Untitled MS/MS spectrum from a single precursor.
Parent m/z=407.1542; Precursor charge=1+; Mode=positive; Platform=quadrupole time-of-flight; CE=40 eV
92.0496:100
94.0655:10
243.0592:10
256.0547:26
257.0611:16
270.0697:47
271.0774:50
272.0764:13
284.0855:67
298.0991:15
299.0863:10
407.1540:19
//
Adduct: [M+H]+
Formula: C22H22N4O2S
Name: 3-{[5-(4-methoxyphenyl)thieno[2,3-d]pyrimidin-4-yl][(pyridin-3-yl)methyl]amino}propan-1-ol
Smiles: COc1ccc(-c2csc3ncnc(N(CCCO)Cc4cccnc4)c23)cc1
